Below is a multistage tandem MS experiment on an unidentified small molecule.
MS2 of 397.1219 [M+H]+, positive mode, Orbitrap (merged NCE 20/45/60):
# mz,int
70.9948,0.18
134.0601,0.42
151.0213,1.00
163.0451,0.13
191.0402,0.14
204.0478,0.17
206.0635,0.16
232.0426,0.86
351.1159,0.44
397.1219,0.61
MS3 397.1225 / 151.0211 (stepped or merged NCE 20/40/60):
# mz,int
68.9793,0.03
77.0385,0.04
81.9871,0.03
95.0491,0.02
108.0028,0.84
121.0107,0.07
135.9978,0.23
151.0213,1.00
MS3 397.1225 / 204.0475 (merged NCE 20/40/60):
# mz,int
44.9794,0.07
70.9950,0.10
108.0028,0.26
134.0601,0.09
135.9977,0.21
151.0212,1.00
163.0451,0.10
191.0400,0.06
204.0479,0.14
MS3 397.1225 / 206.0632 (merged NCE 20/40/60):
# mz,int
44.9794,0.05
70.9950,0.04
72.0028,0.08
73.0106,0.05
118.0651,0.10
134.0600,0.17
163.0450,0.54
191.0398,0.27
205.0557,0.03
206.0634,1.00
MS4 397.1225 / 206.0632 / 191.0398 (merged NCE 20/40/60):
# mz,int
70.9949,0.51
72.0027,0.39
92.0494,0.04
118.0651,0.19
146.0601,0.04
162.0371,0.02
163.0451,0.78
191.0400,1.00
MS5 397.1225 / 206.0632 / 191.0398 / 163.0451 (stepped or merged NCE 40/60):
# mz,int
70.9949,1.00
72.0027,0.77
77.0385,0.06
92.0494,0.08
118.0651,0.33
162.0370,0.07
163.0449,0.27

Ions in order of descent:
C21H21N2O4S+, minus C10H11NO3 gives C11H10NOS+
C21H21N2O4S+, minus C10H9NO3 gives C11H12NOS+, minus CH3 gives C10H9NOS+, minus CO gives C9H9NS+
Formula: C21H20N2O4S
Class: Amino acids, peptides, and analogues
Smiles: COc1cccc(-c2nc(C)c(C(=O)NC(Cc3ccccc3)C(=O)O)s2)c1
Name: EiM08-12838
